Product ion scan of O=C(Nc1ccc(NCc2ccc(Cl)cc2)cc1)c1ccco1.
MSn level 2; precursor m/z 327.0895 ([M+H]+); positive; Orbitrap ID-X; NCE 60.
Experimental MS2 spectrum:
- small peaks (0-5%): 89.0383 [C7H5+]
- mid-size peaks (5-30%): 95.0124 [C5H3O2+] 107.0600 [C6H7N2+] 109.0519 202.0738 [C11H10N2O2+]
- big peaks (30-100%): 125.0149 [C7H6Cl+]
